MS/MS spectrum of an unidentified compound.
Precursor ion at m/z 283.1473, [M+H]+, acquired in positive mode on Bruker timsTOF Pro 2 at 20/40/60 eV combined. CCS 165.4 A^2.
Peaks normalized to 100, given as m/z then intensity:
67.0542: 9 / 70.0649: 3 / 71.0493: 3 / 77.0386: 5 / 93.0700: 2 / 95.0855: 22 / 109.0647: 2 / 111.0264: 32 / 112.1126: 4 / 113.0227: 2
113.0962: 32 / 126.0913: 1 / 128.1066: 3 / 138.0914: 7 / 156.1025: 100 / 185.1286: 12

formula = C14H22N2O2S
groups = alcohol; urea; pyrrolidine; thiophene
smiles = Cc1ccsc1CNC(=O)N1CCC(CCCO)C1
name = 3-(3-hydroxypropyl)-N-[(3-methylthiophen-2-yl)methyl]pyrrolidine-1-carboxamide
